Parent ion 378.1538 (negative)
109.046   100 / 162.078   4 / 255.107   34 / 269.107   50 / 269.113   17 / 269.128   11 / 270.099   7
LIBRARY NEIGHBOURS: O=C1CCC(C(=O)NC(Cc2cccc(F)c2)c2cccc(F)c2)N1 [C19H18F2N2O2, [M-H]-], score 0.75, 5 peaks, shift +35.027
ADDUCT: [M-H]-
FORMULA: C21H19F2N5
FRAGMENTS: 255.107 C14H12FN4-; 162.078 C7H8N5-; 109.046 C7H6F-
GROUPS: benzene ring, pyrazole, pyrimidine, aryl fluoride
NAME: N-[1,2-bis(3-fluorophenyl)ethyl]-1,6-dimethyl-1H-pyrazolo[3,4-d]pyrimidin-4-amine
SMILES: Cc1nc(NC(Cc2cccc(F)c2)c2cccc(F)c2)c2cnn(C)c2n1
INSTRUMENT: Bruker timsTOF Pro 2
COLLISION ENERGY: 40 eV
CCS: 201.2
